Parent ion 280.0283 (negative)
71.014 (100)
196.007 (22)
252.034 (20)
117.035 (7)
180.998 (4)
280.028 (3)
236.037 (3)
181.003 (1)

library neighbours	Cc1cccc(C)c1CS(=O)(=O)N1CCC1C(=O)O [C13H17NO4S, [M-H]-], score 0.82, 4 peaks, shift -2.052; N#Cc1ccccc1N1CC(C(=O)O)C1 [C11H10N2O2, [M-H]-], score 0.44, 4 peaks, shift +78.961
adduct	[M-H]-
candidate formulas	C12H11NO5S (-0.8 ppm), C7H10Cl2FN7 (-1.1 ppm), C7H12ClN5O3S (+2.3 ppm); 43 CHNOPSFCl formulas within 10 ppm
formula	C12H11NO5S
fragments	252.034 C11H10NO4S-, 196.007 C8H6NO3S-, 180.998 C8H5O3S-, 117.035 C8H5O-, 71.014 C3H3O2-
groups	carboxylic acid, sulfonamide, benzene ring, furan
smiles	O=C(O)C1CCN1S(=O)(=O)c1cc2ccccc2o1
instrument	Bruker timsTOF Pro 2
collision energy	20 eV
ccs	238.9
